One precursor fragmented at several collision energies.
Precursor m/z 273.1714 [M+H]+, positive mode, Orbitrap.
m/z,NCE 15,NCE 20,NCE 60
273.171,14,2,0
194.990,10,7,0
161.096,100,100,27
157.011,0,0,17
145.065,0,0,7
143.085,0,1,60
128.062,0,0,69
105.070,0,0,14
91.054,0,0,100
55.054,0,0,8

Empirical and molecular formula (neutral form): C15H20N4O. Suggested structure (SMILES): CN(Cc1ncn[nH]1)C(=O)c1ccccc1C(C)(C)C.
